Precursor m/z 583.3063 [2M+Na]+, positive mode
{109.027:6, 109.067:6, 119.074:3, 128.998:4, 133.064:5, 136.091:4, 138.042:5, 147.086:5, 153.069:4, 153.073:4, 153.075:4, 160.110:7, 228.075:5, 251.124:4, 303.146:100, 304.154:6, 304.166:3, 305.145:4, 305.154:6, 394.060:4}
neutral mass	280.1587
formula	C15H21FN2O2
fragments	133.064 C9H9O+
groups	methoxy; urea; benzene ring; aryl fluoride
smiles	COc1ccc(C(C)NC(=O)NC2CCCC2)cc1F
name	3-cyclopentyl-1-[1-(3-fluoro-4-methoxyphenyl)ethyl]urea
instrument	Bruker timsTOF Pro 2
collision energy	60 eV
ccs	235.2
